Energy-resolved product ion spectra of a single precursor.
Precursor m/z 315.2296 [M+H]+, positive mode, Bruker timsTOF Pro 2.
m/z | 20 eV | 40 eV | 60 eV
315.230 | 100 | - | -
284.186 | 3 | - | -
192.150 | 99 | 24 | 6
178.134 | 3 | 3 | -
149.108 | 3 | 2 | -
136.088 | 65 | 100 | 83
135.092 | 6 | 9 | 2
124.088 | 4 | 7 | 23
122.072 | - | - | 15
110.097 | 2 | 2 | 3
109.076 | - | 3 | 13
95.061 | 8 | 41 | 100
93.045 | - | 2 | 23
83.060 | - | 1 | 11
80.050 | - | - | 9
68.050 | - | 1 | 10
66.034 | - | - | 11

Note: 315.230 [C17H27N6+] is the top peak at low CE, replaced by 95.061 [C5H7N2+] once the energy is high.
Question: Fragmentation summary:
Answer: 192.150 C11H18N3+; 136.088 C7H10N3+; 124.088 C6H10N3+; 122.072 C6H8N3+; 109.076 C6H9N2+; 95.061 C5H7N2+; 93.045 C5H5N2+; 83.060 C4H7N2+
Question: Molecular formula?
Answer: C17H26N6
Question: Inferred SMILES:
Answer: Cc1cc(N(C)CC2CCCN(C)C2c2cnn(C)c2)ncn1
Question: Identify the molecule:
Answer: N,6-dimethyl-N-{[(2R,3S)-1-methyl-2-(1-methyl-1H-pyrazol-4-yl)piperidin-3-yl]methyl}pyrimidin-4-amine
